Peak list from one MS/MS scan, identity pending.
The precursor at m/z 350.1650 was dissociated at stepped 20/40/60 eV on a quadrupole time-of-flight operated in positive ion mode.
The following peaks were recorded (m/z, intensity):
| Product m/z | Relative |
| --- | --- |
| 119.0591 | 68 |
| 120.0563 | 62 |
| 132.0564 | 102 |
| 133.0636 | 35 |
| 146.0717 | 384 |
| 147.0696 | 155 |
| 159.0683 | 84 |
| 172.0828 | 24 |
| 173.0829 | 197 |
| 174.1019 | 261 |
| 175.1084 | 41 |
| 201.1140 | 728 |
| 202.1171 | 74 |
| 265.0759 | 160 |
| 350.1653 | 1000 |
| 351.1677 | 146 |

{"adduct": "[M+H]+", "formula": "C16H23N5O2S", "smiles": "O=S(=O)(NC1CCCC1)C1CCCN(c2nccn3cncc23)C1"}
